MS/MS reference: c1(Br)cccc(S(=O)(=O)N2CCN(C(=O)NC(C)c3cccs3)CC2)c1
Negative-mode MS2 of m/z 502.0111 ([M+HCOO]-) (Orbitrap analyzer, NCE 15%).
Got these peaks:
44.9978 12
302.9795 35
456.0038 100 C17H19BrN3O3S2-
